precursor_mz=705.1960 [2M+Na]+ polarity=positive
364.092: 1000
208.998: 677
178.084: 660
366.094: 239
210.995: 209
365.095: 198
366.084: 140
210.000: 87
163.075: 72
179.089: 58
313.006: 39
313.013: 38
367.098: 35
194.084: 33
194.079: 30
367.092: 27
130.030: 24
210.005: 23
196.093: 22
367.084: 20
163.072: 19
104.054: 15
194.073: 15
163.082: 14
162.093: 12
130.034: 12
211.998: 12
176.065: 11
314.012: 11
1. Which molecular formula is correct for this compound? C16H20ClNO5
2. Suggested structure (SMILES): O=C(O)CCN(C(=O)COc1ccccc1Cl)C1CCOCC1
3. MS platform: Bruker timsTOF Pro 2
4. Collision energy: 60 eV
5. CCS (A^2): 255.6
